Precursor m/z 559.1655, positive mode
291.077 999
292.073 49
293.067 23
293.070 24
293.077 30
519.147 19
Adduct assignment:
[2M+Na]+
Proposed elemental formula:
C12H16N2O3S
Precursor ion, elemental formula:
C24H32N4NaO6S2+
Which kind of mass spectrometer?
Bruker timsTOF Pro 2
Which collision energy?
20 eV
CCS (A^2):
220.3
